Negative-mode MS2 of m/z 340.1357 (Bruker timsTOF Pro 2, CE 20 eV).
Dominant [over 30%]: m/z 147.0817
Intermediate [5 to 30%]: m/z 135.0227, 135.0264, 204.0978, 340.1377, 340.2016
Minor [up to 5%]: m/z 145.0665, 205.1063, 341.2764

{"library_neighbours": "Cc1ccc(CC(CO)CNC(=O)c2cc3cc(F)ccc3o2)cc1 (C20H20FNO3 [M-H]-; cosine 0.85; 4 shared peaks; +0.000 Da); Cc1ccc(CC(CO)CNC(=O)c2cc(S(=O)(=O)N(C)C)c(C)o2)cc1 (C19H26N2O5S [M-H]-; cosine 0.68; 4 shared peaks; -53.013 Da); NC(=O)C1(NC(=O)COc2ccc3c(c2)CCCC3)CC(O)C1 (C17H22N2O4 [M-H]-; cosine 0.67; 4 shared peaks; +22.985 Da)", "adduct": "[M-H]-", "formula": "C20H20FNO3", "fragments": "147.0817 C10H11O-; 135.0264 C8H4FO-", "groups": "amide, alcohol, benzene ring, furan, aryl fluoride", "smiles": "Cc1ccc(CC(CO)CNC(=O)c2cc3cccc(F)c3o2)cc1"}
